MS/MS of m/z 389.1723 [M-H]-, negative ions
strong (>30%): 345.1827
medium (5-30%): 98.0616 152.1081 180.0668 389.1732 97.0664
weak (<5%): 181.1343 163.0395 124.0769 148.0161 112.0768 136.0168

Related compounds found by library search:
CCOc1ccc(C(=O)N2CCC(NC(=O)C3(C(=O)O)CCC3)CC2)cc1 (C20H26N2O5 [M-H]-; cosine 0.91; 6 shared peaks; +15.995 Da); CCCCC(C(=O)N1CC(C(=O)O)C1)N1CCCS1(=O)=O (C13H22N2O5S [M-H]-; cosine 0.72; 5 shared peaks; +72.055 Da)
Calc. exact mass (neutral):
390.1791
Formula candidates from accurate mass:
C20H26N2O6 (+1.3 ppm), C13H23FN8O5 (+5.2 ppm), C12H29Cl2FN8O (-7.6 ppm); 102 CHNOPSFCl formulas within 10 ppm
Formula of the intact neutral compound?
C20H26N2O6
Major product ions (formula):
345.1827 C19H25N2O4-, 152.1081 C9H14NO-, 98.0616 C5H8NO-
Q: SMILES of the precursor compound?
COc1ccc(C(=O)N2CCC(NC(=O)C3(C(=O)O)CCC3)CC2)c(OC)c1
MS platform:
Bruker timsTOF Pro 2
Energy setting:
stepped 20/40/60 eV
CCS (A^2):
199.9
